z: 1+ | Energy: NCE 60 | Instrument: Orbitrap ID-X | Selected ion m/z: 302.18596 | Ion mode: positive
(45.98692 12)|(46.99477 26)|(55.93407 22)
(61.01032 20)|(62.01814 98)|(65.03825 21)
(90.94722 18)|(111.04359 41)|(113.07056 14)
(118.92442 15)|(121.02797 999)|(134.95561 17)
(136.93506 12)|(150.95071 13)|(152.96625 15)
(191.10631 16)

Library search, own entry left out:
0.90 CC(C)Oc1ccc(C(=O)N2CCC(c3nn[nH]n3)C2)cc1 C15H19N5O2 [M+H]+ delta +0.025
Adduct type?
[M+H]+
Exact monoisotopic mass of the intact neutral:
301.1790
Which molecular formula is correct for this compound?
C17H23N3O2
Formula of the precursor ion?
C17H24N3O2+
Q: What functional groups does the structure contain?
amide, benzene ring, pyrazole
Deduced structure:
CCCCCOc1ccc(C(=O)Nc2cc(C)nn2C)cc1
